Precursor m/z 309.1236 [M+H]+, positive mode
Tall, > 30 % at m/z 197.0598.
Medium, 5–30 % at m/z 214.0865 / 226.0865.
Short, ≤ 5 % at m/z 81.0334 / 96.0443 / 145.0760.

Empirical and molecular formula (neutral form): C18H16N2O3
Ion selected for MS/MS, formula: C18H17N2O3+
What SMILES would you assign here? Cc1oncc1CNC(=O)c1ccc(Oc2ccccc2)cc1
Instrument: Orbitrap ID-X
Collision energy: NCE 20%
